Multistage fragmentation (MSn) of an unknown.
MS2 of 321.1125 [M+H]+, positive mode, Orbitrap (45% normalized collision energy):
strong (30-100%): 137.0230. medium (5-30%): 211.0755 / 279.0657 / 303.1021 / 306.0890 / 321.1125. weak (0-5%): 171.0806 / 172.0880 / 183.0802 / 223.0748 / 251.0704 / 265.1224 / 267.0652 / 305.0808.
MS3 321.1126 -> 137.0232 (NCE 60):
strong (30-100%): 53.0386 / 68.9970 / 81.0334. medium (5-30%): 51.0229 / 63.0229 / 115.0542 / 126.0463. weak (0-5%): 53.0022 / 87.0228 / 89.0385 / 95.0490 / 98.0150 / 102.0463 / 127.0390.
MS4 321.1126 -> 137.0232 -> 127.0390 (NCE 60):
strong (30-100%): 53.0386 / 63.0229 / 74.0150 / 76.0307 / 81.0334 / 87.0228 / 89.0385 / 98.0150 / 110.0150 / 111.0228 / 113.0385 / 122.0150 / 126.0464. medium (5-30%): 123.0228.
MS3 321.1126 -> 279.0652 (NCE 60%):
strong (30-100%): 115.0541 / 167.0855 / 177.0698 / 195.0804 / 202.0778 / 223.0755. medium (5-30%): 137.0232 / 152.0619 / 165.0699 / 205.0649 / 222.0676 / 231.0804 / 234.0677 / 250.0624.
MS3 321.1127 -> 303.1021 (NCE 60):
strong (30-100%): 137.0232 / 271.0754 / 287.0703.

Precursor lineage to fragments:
C20H17O4+ -(C3H6)-> C17H11O4+
C20H17O4+ -(H2O)-> C20H15O3+
Q: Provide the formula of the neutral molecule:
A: C20H16O4
Q: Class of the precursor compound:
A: Phenylpropanoids and polyketides > Isoflavonoids > Pyranoisoflavonoids
Q: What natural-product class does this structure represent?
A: Shikimates and Phenylpropanoids > Isoflavonoids
Q: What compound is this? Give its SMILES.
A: c12ccc(O)cc1occ(-c1ccc3c(c1)C=CC(C)(C)O3)c2=O
Q: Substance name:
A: Corylin
Q: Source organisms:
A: Cullen corylifolium, Erythrina sigmoidea, Erythrina sacleuxii, among others
